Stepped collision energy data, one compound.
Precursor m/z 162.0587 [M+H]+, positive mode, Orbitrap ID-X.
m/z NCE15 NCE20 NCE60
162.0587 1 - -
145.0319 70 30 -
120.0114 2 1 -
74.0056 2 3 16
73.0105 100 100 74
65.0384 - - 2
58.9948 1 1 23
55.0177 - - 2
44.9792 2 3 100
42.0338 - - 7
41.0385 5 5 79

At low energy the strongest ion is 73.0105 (C3H5S+), but at high energy 44.9792 (CHS+) outgrows it.
formula: C6H11NO2S
smiles: C=CCSCC(N)C(=O)O
name: S-allyl-L-cysteine
main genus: Allium
